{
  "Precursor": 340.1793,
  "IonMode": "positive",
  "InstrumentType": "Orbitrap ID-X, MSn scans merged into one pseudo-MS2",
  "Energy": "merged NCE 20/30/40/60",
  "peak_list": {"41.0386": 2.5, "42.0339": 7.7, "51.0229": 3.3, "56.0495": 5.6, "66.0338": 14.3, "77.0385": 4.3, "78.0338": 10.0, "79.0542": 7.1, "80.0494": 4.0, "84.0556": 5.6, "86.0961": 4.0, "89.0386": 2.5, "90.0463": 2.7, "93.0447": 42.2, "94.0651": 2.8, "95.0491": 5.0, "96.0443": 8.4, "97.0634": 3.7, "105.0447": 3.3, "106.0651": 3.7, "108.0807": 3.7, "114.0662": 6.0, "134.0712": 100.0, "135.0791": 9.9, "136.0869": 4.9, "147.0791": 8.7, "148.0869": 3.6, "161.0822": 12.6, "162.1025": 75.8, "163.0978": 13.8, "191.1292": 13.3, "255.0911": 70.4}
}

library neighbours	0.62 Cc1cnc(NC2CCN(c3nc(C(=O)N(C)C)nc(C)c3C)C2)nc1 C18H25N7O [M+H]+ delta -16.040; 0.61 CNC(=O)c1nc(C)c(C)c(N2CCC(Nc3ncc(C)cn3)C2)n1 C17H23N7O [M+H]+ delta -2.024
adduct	[M+H]+
candidate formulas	C14H29NO6S (+1.4 ppm), C16H26N3O3P (+2.5 ppm), C15H25N5O2S (-2.6 ppm); 16 CHNOPSFCl formulas within 5 ppm
formula	C15H25N5O2S
fragments	255.0911 C10H15N4O2S+, 191.1292 C10H15N4+, 163.0978 C8H11N4+, 162.1025 C9H12N3+, 161.0822 C8H9N4+, 135.0791 C7H9N3+, 134.0712 C7H8N3+, 93.0447 C5H5N2+
groups	sulfonamide; piperidine; pyrrolidine
smiles	Cc1nc(C2CN(S(=O)(=O)N3CCCCC3)CC2C2CC2)n[nH]1
